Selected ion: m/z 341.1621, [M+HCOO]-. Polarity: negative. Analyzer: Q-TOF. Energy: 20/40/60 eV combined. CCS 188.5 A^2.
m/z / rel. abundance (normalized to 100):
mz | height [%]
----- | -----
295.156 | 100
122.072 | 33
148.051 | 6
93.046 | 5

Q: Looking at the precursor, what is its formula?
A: C18H21N4O3-
Q: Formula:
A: C17H20N4O
Q: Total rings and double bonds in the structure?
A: 10
Q: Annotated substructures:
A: urea; benzene ring; pyrimidine
Q: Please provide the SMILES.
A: Cc1nccc(CNC(=O)NCC2(c3ccccc3)CC2)n1
Q: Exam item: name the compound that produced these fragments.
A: 1-[(2-methylpyrimidin-4-yl)methyl]-3-[(1-phenylcyclopropyl)methyl]urea
